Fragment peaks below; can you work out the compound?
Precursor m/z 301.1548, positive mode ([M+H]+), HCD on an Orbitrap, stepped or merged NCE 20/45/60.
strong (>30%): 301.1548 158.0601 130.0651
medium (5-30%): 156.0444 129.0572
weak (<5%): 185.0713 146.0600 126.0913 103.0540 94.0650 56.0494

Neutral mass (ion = [M+H]+): 301.1548 - 1.0073 = 300.1475 Da.
Against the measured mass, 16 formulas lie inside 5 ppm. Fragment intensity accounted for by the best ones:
C8H22FN6O3P +0.1 ppm, 91%
C17H20N2O3 +0.4 ppm, 100%
C9H22ClFN6O2 -0.5 ppm, 63%
C11H21N6O2P +3.9 ppm, 38%
Given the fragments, C17H20N2O3 is the most plausible formula (+0.4 ppm; RDBE 9).
Formulas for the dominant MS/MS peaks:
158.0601 C10H8NO+, loss of C7H13NO2
156.0444 C10H6NO+, loss of C7H15NO2
130.0651 C9H8N+, loss of C8H13NO3
129.0572 C9H7N+, loss of C8H14NO3
126.0913 C7H12NO+, loss of C10H9NO2
Substructures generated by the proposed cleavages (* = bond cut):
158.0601 *C(=O)c1cccc2cnccc12
156.0444 *C(=O)c1cccc2cnccc12
130.0651 *c1cccc2cnccc12
129.0572 *c1cccc2cnccc12
Candidate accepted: COCC1(O)CCN(C(=O)c2cccc3cnccc23)CC1, C17H20N2O3.
